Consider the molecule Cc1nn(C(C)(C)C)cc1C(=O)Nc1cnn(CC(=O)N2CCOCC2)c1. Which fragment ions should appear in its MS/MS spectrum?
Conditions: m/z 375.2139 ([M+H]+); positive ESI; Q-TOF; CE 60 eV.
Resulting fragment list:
Strong, 30-100% at m/z 109.0400.
Medium, 5-30% at m/z 176.0697	100.0762	96.0560.
Weak, 0-5% at m/z 204.0883	175.0617.
